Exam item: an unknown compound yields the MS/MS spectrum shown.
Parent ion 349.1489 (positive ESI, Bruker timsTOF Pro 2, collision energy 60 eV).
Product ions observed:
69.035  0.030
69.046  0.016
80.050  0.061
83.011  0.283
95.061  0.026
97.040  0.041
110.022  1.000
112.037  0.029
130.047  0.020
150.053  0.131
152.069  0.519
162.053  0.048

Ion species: [M+H]+
Formula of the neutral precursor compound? C14H19F3N4O3
Compound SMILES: Cc1noc(COC2CN(C(=O)C3CCN(CC(F)(F)F)C3)C2)n1
